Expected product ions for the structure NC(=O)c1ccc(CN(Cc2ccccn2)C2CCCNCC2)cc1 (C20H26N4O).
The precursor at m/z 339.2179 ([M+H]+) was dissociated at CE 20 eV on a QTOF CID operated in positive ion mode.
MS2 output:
SHORT, <5%: 176.1187 [C10H14N3+]. MEDIUM, 5-30%: 149.0596	242.1293 [C14H16N3O+]	339.2175 [C20H27N4O+]. TALL, >30%: 98.0965 [C6H12N+].
Ion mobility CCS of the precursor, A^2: 181.5
